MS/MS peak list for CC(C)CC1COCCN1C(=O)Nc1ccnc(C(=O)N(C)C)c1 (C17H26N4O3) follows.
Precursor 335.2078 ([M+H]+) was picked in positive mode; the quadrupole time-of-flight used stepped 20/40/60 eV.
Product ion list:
strong (>30%): 119.0245 192.0771 335.2081
medium (5-30%): 144.1386 147.0192
weak (<5%): 91.0295 137.0352
